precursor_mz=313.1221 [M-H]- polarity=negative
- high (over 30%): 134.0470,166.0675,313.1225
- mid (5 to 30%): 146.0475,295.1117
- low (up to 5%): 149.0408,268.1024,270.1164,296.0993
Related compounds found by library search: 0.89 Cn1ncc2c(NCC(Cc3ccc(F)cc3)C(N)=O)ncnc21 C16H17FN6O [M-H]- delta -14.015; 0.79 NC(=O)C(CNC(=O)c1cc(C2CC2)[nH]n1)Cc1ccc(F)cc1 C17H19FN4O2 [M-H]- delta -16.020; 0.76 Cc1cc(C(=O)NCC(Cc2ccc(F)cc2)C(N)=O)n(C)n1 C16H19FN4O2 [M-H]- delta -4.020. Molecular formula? C15H15FN6O. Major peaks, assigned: 295.1117 C15H12FN6-; 268.1024 C14H11FN5-; 166.0675 C9H9FNO-; 146.0475 C6H4N5-; 134.0470 C5H4N5-. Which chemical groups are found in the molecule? amide; benzene ring; pyrazole; pyrimidine; aryl fluoride. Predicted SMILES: NC(=O)C(CNc1ncnc2[nH]ncc12)Cc1ccc(F)cc1. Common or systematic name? 2-[(4-fluorophenyl)methyl]-3-({1H-pyrazolo[3,4-d]pyrimidin-4-yl}amino)propanamide. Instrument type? Bruker timsTOF Pro 2. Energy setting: 20 eV. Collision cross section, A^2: 172.2.
